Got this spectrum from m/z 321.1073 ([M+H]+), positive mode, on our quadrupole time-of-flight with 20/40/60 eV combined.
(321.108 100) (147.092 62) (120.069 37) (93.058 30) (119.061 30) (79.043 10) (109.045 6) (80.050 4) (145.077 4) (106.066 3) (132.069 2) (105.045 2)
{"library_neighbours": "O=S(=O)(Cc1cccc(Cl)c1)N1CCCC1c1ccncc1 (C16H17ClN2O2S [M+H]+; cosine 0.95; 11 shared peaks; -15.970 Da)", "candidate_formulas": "C24H13F (-0.3 ppm), C16H17FN2O2S (+1.7 ppm), C11H23F2O4PS (-7.0 ppm), C13H19Cl2FN4 (+9.2 ppm); 67 CHNOPSFCl formulas within 10 ppm", "formula": "C16H17FN2O2S", "fragments": "109.045 C7H6F+, 93.058 C6H7N+", "diagnostic_ions": "109.045 = fluorobenzyl", "name": "4-{1-[(4-fluorophenyl)methanesulfonyl]pyrrolidin-2-yl}pyridine", "smiles": "c1(F)ccc(CS(=O)(=O)N2CCCC2c2ccncc2)cc1"}
